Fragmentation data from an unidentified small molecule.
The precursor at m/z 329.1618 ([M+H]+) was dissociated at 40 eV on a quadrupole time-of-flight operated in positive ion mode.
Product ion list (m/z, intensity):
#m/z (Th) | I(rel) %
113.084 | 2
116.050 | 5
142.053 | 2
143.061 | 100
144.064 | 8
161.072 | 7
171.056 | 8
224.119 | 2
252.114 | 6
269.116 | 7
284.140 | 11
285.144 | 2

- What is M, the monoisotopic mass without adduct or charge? 328.1535
- Ion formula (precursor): C17H21N4O3+
- For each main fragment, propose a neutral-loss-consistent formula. 284.140 C16H18N3O2+, 171.056 C10H7N2O+, 143.061 C9H7N2+
- Annotation, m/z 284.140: C16H18N3O2+
- Characteristic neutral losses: CH3NO (formamide (or NH3 + CO)) to 284.140
- What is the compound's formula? C17H20N4O3
- Count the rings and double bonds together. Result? 10
- What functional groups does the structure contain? amide, methoxy, pyridine, pyrrolidine
- What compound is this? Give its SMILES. COCC1(C(N)=O)CCCN1C(=O)c1cc(-n2cccc2)ccn1
- State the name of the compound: 2-(methoxymethyl)-1-[4-(1H-pyrrol-1-yl)pyridine-2-carbonyl]pyrrolidine-2-carboxamide
